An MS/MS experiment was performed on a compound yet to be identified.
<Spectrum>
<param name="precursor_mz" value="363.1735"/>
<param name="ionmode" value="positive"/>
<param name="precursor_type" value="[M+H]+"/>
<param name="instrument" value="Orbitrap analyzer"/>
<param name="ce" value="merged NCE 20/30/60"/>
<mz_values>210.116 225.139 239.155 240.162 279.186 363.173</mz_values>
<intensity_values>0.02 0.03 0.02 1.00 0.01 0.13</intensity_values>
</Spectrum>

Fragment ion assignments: 225.139 C15H17N2+
Name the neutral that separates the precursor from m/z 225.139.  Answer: C4H10O3S
So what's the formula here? C19H26N2O3S
List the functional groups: aniline nitrogen; sulfonic acid; benzene ring
Enter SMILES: Cc1cc(-c2cc(C)c(NCCCS(=O)(=O)O)c(C)c2)cc(C)c1N
Name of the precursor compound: TMB-PS
